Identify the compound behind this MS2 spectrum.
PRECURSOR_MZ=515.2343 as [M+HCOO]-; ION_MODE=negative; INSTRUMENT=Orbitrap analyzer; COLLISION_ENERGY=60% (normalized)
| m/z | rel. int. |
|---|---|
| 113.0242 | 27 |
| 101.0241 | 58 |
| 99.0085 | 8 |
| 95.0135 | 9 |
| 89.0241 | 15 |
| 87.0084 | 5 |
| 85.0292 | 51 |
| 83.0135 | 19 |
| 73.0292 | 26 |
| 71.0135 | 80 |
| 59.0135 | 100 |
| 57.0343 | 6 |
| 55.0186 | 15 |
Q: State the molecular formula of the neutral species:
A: C20H38O12
Q: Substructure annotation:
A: alcohol; glycoside
Q: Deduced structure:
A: OC1C(O)C(CO)OC(OCCC(O)CCC(C)C)C1OC1OC(CO)C(O)C(O)C1O
